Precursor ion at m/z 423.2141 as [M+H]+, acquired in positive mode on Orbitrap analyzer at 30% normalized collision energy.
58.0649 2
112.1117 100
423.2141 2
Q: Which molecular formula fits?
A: C22H26N6O3
Q: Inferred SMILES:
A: O=C(CN1CCCCCC1)Nc1ccc(NC(=O)Cn2nc3ccccn3c2=O)cc1
